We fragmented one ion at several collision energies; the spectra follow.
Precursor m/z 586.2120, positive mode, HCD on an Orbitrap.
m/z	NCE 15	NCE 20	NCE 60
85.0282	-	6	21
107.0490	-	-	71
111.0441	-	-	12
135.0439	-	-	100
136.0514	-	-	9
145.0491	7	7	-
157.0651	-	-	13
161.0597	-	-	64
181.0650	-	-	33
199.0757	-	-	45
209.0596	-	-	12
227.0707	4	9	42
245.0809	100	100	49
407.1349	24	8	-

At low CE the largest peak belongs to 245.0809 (C14H13O4+); by high CE, 135.0439 (C8H7O2+) is largest.
Q: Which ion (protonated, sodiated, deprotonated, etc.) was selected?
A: [M+NH4]+
Q: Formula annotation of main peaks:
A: 407.1349 C20H23O9+, 245.0809 C14H13O4+, 227.0707 C14H11O3+, 209.0596 C14H9O2+, 199.0757 C13H11O2+, 181.0650 C13H9O+, 161.0597 C10H9O2+, 135.0439 C8H7O2+
Q: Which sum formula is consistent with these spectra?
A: C26H32O14
Q: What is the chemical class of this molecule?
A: Stilbenes / Stilbene glycosides
Q: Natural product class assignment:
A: Shikimates and Phenylpropanoids > Stilbenoids
Q: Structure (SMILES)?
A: O(c1ccc(C=Cc2cc(O)cc(OC3OC(CO)C(O)C(O)C3O)c2)c(O)c1)C1OC(CO)C(O)C(O)C1O
Q: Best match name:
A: Mulberroside A
